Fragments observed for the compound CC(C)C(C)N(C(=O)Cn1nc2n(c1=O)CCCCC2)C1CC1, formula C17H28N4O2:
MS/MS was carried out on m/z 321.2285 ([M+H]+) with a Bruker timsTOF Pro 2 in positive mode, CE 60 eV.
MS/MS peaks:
**> 30 %** 96.081 [C6H10N+]	166.098 [C8H12N3O+]
**5–30 %** 69.070 [C5H9+]	79.054 [C6H7+]	154.098 [C7H12N3O+]
**≤ 5 %** 77.039	81.057 [C5H7N+]	94.065 [C6H8N+]
CCS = 179.8
